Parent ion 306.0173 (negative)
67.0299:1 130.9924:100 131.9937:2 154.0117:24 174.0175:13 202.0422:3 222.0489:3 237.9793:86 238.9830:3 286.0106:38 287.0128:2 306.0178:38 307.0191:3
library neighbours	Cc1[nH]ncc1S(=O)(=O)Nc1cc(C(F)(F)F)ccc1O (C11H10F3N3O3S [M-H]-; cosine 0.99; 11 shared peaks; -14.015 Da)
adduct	[M-H]-
candidate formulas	C10H8F3N3O3S (+2.4 ppm), C10H11FNO7P (-3.7 ppm), C15H5N3O5 (+5.4 ppm); 68 CHNOPSFCl formulas within 10 ppm
formula	C10H8F3N3O3S
fragments	286.0106 C10H6F2N3O3S-, 237.9793 C7H3F3NO3S-, 174.0175 C7H3F3NO-, 130.9924 C3H3N2O2S-
smiles	O=S(=O)(Nc1cc(C(F)(F)F)ccc1O)c1cn[nH]c1
instrument	Bruker timsTOF Pro 2
collision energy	20 eV
ccs	155.3
